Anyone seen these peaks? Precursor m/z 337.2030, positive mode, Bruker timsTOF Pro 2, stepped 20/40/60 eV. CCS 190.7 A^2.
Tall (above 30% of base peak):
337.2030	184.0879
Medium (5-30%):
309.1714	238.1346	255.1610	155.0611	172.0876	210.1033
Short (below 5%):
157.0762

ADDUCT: [M+H]+
NEUTRAL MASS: 336.1950
PRECURSOR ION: C20H25N4O+
FRAGMENTS: 309.1714 C18H21N4O+, 238.1346 C15H16N3+, 184.0879 C11H10N3+
NEUTRAL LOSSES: C2H4 (ethylene) to 309.1714
FORMULA: C20H24N4O
RDBE: 11
GROUPS: amide; benzene ring; piperidine; pyrimidine
SMILES: c1(-c2nccc(N3CCC(NC(=O)C4CCC4)CC3)n2)ccccc1
